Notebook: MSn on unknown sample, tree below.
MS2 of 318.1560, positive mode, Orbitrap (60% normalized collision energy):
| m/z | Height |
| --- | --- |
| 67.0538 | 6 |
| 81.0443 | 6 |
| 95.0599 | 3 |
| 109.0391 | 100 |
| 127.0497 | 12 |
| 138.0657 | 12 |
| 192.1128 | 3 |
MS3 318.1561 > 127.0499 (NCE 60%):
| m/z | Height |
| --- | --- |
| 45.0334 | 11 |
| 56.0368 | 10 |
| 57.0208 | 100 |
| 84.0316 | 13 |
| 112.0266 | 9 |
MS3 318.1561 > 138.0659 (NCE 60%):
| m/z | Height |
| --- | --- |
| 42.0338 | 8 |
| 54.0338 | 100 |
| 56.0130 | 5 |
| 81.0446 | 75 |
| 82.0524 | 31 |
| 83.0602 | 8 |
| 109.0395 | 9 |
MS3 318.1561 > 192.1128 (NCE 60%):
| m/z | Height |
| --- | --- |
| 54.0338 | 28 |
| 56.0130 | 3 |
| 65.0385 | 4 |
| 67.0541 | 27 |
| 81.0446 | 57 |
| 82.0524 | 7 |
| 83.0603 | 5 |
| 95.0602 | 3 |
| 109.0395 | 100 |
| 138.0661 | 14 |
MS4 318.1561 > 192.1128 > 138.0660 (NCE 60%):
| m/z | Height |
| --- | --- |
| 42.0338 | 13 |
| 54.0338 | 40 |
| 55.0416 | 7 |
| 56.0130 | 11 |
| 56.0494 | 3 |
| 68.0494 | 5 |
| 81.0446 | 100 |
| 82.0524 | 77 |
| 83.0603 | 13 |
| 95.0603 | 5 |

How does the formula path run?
C15H20N5O3+ -(C10H13N3O)-> C5H7N2O2+
C15H20N5O3+ -(C9H12N2O2)-> C6H8N3O+
C15H20N5O3+ -(C5H6N2O2)-> C10H14N3O+ -(C4H6)-> C6H8N3O+
adduct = [M+H]+
formula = C15H19N5O3
smiles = COc1cnc(OC2CCN(C(=O)c3cncn3C)CC2)nc1
